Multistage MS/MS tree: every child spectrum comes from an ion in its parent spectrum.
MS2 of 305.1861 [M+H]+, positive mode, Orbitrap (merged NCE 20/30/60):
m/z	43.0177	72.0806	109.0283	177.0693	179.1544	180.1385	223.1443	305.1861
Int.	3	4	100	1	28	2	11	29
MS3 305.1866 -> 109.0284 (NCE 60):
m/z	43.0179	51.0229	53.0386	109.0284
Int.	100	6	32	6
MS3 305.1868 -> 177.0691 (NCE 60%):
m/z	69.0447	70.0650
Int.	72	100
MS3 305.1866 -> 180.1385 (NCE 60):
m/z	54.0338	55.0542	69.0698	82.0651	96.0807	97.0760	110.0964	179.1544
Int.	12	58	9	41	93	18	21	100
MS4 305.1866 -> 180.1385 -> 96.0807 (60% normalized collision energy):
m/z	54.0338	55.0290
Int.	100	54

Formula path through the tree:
C17H25N2O3+ -(C11H20N2O)-> C6H5O2+
C17H25N2O3+ -(C6H7NO2)-> C11H18NO+ -(C5H8O)-> C6H10N+
Formula	C17H24N2O3
Smiles	Cc1occc1C(=O)N1CCC(CC(=O)N2CCCC2)CC1
